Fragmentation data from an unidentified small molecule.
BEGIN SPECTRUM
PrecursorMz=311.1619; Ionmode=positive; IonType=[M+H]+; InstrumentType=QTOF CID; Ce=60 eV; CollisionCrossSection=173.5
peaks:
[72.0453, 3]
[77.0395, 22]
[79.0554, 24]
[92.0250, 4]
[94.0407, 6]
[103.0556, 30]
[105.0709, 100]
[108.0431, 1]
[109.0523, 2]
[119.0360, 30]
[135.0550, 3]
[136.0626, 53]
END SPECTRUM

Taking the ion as [M+H]+, the neutral mass is 311.1619 - 1.0073 = 310.1546 Da.
Accurate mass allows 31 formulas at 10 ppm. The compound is C16H18N6O (+1.3 ppm, 11 rings plus double bonds).
Product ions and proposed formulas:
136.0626 C5H6N5+, loss of C11H13NO; protonated adenine
119.0360 C5H3N4+, loss of C11H16N2O
105.0709 C8H9+, loss of C8H10N6O
103.0556 C8H7+, loss of C8H12N6O
79.0554 C6H7+, loss of C10H12N6O
77.0395 C6H5+, loss of C10H14N6O; phenyl
72.0453 C3H6NO+, loss of C13H13N5
Correct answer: CC(NC(=O)CCn1cnc2c(N)ncnc21)c1ccccc1 with formula C16H18N6O
